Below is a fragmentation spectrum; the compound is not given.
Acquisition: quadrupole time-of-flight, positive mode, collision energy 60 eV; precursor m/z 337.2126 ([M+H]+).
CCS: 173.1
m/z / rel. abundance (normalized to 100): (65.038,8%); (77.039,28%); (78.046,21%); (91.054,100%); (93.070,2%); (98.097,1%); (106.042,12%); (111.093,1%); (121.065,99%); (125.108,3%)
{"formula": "C18H28N2O4", "groups": "amide, alcohol, methoxy, tertiary amine, benzene ring, piperazine", "smiles": "COc1cccc(COCC(=O)N2CC(C)N(CCO)C(C)C2)c1", "name": "1-[(3R,5S)-4-(2-hydroxyethyl)-3,5-dimethylpiperazin-1-yl]-2-[(3-methoxyphenyl)methoxy]ethan-1-one"}
